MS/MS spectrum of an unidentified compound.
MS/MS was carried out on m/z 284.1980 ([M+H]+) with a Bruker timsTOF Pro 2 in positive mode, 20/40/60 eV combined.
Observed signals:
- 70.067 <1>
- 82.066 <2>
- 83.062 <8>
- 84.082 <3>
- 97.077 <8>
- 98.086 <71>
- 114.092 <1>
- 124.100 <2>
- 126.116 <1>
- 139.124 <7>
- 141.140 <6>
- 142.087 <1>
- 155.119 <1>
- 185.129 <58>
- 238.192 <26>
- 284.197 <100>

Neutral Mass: 283.1896
Precursor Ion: C14H26N3O3+
Fragments: 238.192 C13H24N3O+; 185.129 C9H17N2O2+; 98.086 C5H10N2+; 97.077 C5H9N2+; 83.062 C4H7N2+
Neutral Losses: CH2O2 (formic acid (or H2O + CO)) to 238.192
Formula: C14H25N3O3
Rdbe: 4
Groups: carboxylic acid; amide; tertiary amine; piperazine; pyrrolidine
Smiles: CCC(C(=O)O)N1CCN(CC(=O)N2CCCC2)CC1
